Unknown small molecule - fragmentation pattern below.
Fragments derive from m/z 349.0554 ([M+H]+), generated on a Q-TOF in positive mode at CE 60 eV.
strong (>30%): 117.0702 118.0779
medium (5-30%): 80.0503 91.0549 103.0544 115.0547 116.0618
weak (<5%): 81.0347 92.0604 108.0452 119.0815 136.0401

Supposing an [M+H]+ ion, M works out to 349.0554 - 1.0073 = 348.0481 Da.
Allowing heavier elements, C16H17BrN2O2 fits at +2.3 ppm (RDBE 9).
Fragment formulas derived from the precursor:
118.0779 C9H10+, loss of C7H8BrN2O2
117.0702 C9H9+, loss of C7H9BrN2O2
115.0547 C9H7+, loss of C7H11BrN2O2
108.0452 C6H6NO+, loss of C10H12BrNO
103.0544 C8H7+, loss of C8H11BrN2O2
91.0549 C7H7+, loss of C9H11BrN2O2; benzyl/tropylium
80.0503 C5H6N+, loss of C11H12BrNO2
Cleavage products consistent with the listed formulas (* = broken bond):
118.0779 *CCc1cccc(*)c1C
117.0702 *CCc1cccc(*)c1C
115.0547 *CCc1cccc(*)c1C
108.0452 *c1ocnc1C1CC1
Solution: N-[2-(3-bromo-2-methylphenyl)ethyl]-4-cyclopropyl-1,3-oxazole-5-carboxamide (C16H17BrN2O2), SMILES Cc1c(Br)cccc1CCNC(=O)c1ocnc1C1CC1.
